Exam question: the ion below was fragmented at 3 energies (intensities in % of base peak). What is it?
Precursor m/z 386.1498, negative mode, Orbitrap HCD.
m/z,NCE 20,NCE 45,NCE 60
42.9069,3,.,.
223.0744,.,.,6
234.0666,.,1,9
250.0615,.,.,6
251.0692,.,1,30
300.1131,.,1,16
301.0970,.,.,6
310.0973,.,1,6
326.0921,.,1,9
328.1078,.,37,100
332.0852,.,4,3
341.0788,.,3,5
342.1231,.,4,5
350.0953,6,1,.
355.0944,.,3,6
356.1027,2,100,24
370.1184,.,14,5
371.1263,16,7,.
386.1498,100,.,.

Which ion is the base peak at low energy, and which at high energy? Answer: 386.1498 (C23H20N3O3-) and 328.1078 (C20H14N3O2-), respectively.
How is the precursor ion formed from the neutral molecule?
[M-H]-
Formula:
C23H21N3O3
Name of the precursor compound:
APS-2-79
Proposed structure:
n1cnc2cc(OC)c(OC)cc2c1Nc1ccc(Oc2ccccc2)cc1C
